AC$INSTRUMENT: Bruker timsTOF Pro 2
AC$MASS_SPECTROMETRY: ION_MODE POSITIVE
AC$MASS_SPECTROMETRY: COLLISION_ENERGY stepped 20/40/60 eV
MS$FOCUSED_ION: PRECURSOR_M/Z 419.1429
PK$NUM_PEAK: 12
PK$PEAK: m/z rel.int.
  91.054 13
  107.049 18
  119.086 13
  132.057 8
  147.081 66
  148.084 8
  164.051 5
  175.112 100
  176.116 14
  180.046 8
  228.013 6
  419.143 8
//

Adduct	[M+H]+
Formula	C21H23FN2O4S
Smiles	CCOc1ccc(C2CCCN2S(=O)(=O)c2cc3c(cc2F)NC(=O)CC3)cc1
